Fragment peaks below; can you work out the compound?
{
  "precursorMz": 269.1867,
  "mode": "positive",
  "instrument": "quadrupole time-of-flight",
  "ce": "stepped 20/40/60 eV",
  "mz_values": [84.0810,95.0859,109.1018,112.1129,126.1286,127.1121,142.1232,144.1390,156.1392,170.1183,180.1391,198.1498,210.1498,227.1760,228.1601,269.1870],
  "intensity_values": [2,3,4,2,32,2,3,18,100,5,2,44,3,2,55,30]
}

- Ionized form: [M+H]+
- Neutral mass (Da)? 268.1787
- Composition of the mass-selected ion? C14H25N2O3+
- Annotated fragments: 210.1498 C12H20NO2+, 198.1498 C11H20NO2+, 170.1183 C9H16NO2+, 156.1392 C9H18NO+, 144.1390 C8H18NO+, 126.1286 C8H16N+, 109.1018 C8H13+, 95.0859 C7H11+
- Suggest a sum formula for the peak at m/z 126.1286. C8H16N+
- Interpret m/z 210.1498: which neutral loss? C2H5NO
- What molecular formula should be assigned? C14H24N2O3
- Compute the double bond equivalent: 4
- What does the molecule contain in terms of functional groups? amide, alcohol, pyrrolidine
- Top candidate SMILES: CCCC1(CO)CCN(C(=O)C2CN(C(C)=O)C2)C1
